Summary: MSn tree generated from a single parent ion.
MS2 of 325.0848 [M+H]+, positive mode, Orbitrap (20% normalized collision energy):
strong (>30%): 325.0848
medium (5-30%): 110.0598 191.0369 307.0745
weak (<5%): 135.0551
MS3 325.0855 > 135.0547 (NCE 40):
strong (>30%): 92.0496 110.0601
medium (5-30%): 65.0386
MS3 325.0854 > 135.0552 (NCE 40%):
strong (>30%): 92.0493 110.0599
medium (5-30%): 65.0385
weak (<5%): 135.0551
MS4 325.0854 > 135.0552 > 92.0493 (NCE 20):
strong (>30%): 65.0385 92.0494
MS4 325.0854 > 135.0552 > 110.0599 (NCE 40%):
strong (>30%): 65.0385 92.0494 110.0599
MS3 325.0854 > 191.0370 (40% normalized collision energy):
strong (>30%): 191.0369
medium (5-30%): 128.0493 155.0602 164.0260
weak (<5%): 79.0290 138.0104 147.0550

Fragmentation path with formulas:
C17H14ClN4O+ -(C10H7ClN2)-> C7H7N2O+ -(CHNO)-> C6H6N+
C17H14ClN4O+ -(C7H6N2O)-> C10H8ClN2+
What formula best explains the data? C17H13ClN4O
Which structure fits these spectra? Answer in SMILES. O=C(NCc1ccccn1)c1ccnc(-c2ccc(Cl)cc2)n1
